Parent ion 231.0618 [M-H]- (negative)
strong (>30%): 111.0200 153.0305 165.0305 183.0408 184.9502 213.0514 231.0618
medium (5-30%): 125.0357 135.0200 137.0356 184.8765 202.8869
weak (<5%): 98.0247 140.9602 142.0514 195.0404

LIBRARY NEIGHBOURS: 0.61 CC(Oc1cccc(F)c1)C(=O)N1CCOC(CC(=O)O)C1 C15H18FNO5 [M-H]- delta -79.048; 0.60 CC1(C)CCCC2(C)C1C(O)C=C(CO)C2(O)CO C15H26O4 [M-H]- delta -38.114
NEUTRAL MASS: 232.0695
FORMULA: C8H12N2O6
RDBE: 4
SMILES: O=C1C(=O)NC2C(O)C(O)C(O)C(CO)N12
NAME: kifunensine
MAIN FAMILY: Streptomycetaceae
INSTRUMENT: Orbitrap ID-X
COLLISION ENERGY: NCE 20
